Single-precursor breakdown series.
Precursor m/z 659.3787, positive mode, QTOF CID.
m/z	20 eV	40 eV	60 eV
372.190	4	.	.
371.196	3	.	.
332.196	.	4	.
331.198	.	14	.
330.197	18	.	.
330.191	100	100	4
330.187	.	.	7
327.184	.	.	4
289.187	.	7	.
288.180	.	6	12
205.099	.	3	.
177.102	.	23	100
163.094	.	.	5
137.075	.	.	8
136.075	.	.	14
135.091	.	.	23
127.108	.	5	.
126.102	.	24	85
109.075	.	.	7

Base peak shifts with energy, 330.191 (C17H24N5O2+) first, then 177.102 (C10H13N2O+) at the top of the ramp.
PRECURSOR_TYPE: [2M+H]+. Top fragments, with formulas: 330.191 C17H24N5O2+, 288.180 C15H22N5O+, 177.102 C10H13N2O+, 136.075 C8H10NO+, 135.091 C8H11N2+, 126.102 C6H12N3+. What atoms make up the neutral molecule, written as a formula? C17H23N5O2. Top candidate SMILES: CC(=O)Nc1ccc(C)c(NCC(=O)Nc2c(C)nn(C)c2C)c1.
